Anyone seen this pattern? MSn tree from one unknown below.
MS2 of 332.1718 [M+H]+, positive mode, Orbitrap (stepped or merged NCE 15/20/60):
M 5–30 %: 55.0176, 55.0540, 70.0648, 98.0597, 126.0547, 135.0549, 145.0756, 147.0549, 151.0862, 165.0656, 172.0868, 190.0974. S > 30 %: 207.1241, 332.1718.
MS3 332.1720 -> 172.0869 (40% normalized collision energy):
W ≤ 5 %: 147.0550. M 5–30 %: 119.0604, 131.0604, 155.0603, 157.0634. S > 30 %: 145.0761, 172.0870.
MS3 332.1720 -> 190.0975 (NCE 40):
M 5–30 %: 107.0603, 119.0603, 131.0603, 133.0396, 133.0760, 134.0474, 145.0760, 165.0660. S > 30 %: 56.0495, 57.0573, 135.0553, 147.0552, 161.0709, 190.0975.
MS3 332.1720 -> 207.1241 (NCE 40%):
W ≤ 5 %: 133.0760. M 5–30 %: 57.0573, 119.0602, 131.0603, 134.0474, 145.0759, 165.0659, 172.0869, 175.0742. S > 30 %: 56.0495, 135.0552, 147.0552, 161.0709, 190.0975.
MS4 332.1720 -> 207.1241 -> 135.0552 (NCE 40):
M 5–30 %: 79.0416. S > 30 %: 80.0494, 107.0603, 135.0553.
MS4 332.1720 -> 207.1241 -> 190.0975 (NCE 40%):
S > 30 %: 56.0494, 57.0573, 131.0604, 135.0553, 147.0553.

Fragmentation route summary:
C16H22N5O3+ -(C6H12N2O3)-> C10H10N3+
C16H22N5O3+ -(C6H10N2O2)-> C10H12N3O+
C16H22N5O3+ -(C6H7NO2)-> C10H15N4O+ -(C3H8N2)-> C7H7N2O+
C16H22N5O3+ -(C6H7NO2)-> C10H15N4O+ -(H3N)-> C10H12N3O+
1. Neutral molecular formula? C16H21N5O3
2. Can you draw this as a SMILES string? NC(=O)c1cccnc1N1CCN(C(=O)C2CCNC(=O)C2)CC1
